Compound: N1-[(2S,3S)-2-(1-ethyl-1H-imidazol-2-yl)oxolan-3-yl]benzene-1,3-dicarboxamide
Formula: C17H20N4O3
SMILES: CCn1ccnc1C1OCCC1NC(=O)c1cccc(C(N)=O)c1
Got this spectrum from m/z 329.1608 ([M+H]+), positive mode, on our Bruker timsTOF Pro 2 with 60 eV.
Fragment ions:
75.0238 : 36
92.0503 : 100
103.0183 : 80
109.0766 : 18
120.0449 : 61
137.0714 : 12
148.0400 : 74
162.1032 : 16
Ion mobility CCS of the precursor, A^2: 181.9
